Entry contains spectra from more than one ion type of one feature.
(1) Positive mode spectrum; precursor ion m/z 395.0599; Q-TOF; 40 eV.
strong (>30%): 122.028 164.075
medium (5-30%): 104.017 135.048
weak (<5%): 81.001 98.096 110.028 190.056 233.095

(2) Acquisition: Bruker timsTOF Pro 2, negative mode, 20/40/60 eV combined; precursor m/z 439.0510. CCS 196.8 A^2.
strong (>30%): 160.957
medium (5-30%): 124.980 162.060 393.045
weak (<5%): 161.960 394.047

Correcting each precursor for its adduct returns 394.0526 from 395.0599 as [M+H]+; 394.0528 from 439.0510 as [M+HCOO]-.
- MolecularFormula: C15H20Cl2N2O4S
- Key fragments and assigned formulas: from the [M+HCOO]- precursor, 393.045 C15H19Cl2N2O4S-; 162.060 C6H12NO2S-; 160.957 C6H3Cl2O-; 124.980 C6H2ClO-
- SMILES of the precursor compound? CC1CCN(C(=O)NCCOc2ccc(Cl)c(Cl)c2)CCS1(=O)=O
